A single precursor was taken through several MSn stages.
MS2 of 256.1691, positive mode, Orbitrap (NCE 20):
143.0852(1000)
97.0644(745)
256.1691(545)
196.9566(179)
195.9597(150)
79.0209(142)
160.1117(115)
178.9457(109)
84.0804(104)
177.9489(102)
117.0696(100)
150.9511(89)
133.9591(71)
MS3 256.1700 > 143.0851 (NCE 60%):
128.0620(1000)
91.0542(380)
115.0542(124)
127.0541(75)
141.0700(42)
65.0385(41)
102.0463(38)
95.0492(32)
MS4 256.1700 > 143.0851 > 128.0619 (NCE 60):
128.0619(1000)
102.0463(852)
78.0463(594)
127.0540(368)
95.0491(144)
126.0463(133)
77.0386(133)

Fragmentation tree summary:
C17H22NO+ -(C6H11NO)-> C11H11+ -(CH3)-> C10H8+
Adduct: [M+H-H2O]+
Formula: C17H23NO2
Smiles: CC1(C)CC1C(=O)NCC1CCC(c2ccccc2)O1
